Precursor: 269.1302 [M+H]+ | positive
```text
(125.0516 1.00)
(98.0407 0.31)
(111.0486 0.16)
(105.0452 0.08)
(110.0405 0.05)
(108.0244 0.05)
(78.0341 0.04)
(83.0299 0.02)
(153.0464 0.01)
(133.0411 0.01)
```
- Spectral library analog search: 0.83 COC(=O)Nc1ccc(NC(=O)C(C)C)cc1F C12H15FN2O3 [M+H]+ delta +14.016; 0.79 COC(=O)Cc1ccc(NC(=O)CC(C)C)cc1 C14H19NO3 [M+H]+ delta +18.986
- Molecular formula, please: C13H17FN2O3
- Major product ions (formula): 125.0516 C6H6FN2+, 111.0486 C6H6FN+, 105.0452 C6H5N2+
- What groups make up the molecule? amide; methoxy; carbamate; benzene ring; aryl fluoride
- Top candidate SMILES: CCC(C)C(=O)Nc1ccc(NC(=O)OC)c(F)c1
- MS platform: Bruker timsTOF Pro 2
- CE: 60 eV
- CCS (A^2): 163.2
